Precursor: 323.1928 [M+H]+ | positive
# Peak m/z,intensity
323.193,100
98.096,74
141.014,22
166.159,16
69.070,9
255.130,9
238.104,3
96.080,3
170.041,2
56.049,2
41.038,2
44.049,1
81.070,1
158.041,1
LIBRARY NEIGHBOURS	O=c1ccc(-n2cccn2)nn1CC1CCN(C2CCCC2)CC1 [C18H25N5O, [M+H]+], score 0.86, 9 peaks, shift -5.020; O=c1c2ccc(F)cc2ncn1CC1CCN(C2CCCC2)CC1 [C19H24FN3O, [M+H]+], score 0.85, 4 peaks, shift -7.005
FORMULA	C18H24F2N2O
GROUPS	amide, tertiary amine, benzene ring, piperidine, aryl fluoride
SMILES	O=C(NCC1CCN(C2CCCC2)CC1)c1c(F)cccc1F
INSTRUMENT	Orbitrap ID-X
COLLISION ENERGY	merged NCE 20/45/60
